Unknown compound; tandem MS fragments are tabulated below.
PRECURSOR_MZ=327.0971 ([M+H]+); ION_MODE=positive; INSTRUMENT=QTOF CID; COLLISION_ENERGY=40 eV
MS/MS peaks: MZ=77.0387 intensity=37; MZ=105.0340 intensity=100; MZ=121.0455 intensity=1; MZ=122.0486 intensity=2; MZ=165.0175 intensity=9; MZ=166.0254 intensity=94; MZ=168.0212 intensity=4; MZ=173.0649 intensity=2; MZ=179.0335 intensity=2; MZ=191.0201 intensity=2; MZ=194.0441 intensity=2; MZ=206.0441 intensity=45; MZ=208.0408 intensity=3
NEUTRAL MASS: 326.0889
PRECURSOR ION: C18H16FN2OS+
FRAGMENTS: 206.0441 C11H9FNS+; 105.0340 C7H5O+; 77.0387 C6H5+
DIAGNOSTIC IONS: 105.0340 = benzoyl, 77.0387 = phenyl
FORMULA: C18H15FN2OS
RDBE: 12
GROUPS: amide, benzene ring, thiazole, aryl fluoride
SMILES: Cc1sc(CNC(=O)c2ccccc2)nc1-c1ccc(F)cc1
